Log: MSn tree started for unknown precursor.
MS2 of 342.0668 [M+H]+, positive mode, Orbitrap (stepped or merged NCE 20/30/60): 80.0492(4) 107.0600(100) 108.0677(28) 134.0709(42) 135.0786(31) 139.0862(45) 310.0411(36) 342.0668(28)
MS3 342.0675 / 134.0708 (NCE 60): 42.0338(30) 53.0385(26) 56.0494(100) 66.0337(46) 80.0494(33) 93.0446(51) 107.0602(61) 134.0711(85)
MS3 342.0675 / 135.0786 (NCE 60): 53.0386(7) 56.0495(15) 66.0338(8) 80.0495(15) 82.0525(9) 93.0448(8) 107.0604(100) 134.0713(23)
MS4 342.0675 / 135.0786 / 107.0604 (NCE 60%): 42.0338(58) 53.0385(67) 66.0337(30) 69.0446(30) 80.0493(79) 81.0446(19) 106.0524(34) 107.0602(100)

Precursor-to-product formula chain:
C14H17ClN3O3S+, minus C7H9ClO3S gives C7H8N3+
C14H17ClN3O3S+, minus C7H8ClO3S gives C7H9N3+, minus CH2N gives C6H7N2+
FORMULA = C14H16ClN3O3S
SMILES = COC1(c2nccn2C)CN(S(=O)(=O)c2cccc(Cl)c2)C1
